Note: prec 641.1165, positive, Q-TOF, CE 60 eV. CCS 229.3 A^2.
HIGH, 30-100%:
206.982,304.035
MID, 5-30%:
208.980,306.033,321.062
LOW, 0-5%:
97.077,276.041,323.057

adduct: [2M+H]+
neutral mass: 320.0539
formula: C13H12ClF3N2O2
smiles: NC(=O)C1CCN(C(=O)c2cc(Cl)cc(C(F)(F)F)c2)C1
